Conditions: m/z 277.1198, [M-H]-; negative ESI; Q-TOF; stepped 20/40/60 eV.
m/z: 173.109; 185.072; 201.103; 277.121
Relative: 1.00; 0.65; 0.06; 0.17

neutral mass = 278.1267
formula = C14H18N2O4
fragments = 201.103 C12H13N2O-, 185.072 C11H9N2O-, 173.109 C11H13N2-
smiles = COCC1(C(=O)O)CCCN1C(=O)c1ncccc1C
